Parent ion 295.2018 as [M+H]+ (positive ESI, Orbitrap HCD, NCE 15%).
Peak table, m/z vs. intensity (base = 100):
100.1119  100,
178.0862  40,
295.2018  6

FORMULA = C16H26N2O3
FRAGMENTS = 178.0862 C10H12NO2+; 100.1119 C6H14N+
RDBE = 5
CLASS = Benzoic acids and derivatives
SMILES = CCCOc1cc(N)ccc1C(=O)OCCN(CC)CC
NAME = Propoxycaine
